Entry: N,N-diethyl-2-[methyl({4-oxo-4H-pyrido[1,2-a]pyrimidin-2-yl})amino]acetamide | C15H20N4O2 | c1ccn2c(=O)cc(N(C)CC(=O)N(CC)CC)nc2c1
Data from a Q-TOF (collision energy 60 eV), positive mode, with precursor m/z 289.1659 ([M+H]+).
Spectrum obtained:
strong (>30%): 78.034 [C5H4N+] 145.040 [C8H5N2O+]
medium (5-30%): 134.072 [C7H8N3+] 174.066 [C9H8N3O+]
